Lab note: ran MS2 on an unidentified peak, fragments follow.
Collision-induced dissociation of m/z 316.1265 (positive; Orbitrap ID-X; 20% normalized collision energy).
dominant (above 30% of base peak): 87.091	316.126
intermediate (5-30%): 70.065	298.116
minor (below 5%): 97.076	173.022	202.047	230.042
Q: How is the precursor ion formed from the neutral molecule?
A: [M+H]+
Q: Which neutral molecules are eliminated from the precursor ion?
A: H2O (water) to 298.116
Q: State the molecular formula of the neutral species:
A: C14H16F3N3O2
Q: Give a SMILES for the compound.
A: O=C(CNC(=O)c1cccc(C(F)(F)F)c1)NC1CCNC1
